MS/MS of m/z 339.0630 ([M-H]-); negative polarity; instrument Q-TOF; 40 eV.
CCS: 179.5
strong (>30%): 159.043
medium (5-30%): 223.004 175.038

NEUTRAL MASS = 340.0705
FORMULA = C12H15F3N2O4S
SMILES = CNC(=O)C(CO)NS(=O)(=O)c1ccc(C(F)(F)F)cc1C
NAME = 3-hydroxy-N-methyl-2-[2-methyl-4-(trifluoromethyl)benzenesulfonamido]propanamide
